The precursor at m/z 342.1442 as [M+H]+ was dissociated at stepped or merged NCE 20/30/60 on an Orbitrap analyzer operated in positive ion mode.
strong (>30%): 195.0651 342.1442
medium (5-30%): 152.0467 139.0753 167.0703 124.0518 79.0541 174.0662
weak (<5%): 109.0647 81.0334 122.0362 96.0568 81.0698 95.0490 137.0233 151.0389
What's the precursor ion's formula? C18H20N3O4+. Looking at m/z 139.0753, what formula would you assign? C8H11O2+. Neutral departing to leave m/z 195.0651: C8H9N3. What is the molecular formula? C18H19N3O4. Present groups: amide, methoxy, benzene ring, imidazole. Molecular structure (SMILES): COc1cc(C(=O)Nc2nc3ccccc3n2C)cc(OC)c1OC.
